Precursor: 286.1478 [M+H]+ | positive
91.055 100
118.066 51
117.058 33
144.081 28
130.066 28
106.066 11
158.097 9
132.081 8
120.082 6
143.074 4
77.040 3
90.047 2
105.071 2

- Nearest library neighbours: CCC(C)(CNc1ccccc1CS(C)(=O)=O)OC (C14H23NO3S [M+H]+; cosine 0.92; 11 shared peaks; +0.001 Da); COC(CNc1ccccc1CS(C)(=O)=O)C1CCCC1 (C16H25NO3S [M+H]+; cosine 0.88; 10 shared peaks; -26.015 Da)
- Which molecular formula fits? C14H23NO3S
- Fragment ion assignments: 144.081 C10H10N+; 130.066 C9H8N+; 118.066 C8H8N+; 117.058 C8H7N+; 91.055 C7H7+
- Motif-indicating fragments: 91.055 = benzyl/tropylium; 77.040 = phenyl
- Proposed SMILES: CCCC(CNc1ccccc1CS(C)(=O)=O)OC
- Instrument: Bruker timsTOF Pro 2
- Collision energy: 60 eV
- CCS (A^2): 165.5
